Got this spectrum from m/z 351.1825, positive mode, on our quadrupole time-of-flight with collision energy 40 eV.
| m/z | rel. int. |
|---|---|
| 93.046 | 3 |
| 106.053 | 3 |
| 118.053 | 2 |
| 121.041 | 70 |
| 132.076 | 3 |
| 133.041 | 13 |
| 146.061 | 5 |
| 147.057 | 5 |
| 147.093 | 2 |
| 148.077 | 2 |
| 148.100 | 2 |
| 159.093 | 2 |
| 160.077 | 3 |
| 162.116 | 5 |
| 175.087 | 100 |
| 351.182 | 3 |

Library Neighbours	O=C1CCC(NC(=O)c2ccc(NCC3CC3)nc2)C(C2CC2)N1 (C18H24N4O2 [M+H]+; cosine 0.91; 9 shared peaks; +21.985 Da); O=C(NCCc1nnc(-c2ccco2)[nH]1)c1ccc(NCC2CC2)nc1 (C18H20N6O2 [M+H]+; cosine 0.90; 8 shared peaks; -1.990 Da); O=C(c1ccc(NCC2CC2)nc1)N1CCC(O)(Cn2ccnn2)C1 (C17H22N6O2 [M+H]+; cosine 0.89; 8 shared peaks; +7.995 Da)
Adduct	[M+H]+
Formula	C20H22N4O2
Smiles	O=C(NCCC1C(=O)Nc2ccccc21)c1ccc(NCC2CC2)nc1
Name	6-[(cyclopropylmethyl)amino]-N-[2-(2-oxo-2,3-dihydro-1H-indol-3-yl)ethyl]pyridine-3-carboxamide
